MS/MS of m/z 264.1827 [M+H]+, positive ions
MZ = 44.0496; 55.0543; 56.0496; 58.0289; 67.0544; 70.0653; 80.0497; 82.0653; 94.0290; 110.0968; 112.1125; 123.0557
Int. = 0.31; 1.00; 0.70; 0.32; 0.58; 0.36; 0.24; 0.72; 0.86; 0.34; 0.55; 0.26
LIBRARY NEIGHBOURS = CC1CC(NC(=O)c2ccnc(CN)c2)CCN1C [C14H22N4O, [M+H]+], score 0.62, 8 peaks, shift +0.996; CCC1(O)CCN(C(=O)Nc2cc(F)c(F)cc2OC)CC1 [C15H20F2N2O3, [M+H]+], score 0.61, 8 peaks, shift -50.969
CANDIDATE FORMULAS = C10H22FN5O2 (-1.3 ppm), C13H21N5O (+3.1 ppm), C11H26N3O2P (-3.2 ppm), C12H26ClN3O (-3.9 ppm), C13H29NS2 (+4.9 ppm)
FORMULA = C13H21N5O
FRAGMENTS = 112.1125 C7H14N+; 110.0968 C7H12N+; 82.0653 C5H8N+; 70.0653 C4H8N+; 67.0544 C5H7+; 58.0289 C2H4NO+; 56.0496 C3H6N+; 55.0543 C4H7+
SMILES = CNC(=O)c1ccc(N2CCC(CCN)CC2)nn1
INSTRUMENT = Orbitrap ID-X
COLLISION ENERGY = 60% (normalized)
